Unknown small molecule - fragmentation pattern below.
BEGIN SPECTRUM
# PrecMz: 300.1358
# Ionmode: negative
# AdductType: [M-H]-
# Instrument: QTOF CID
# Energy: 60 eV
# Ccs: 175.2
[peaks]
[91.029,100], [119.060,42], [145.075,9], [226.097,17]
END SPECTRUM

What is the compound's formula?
C16H19N3O3
Give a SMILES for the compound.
O=C(NC1C2CCC(C2)C1C(=O)O)c1ccnc(C2CC2)n1
Identify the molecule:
rac-(1R,2S,3R,4S)-3-(2-cyclopropylpyrimidine-4-amido)bicyclo[2.2.1]heptane-2-carboxylic acid
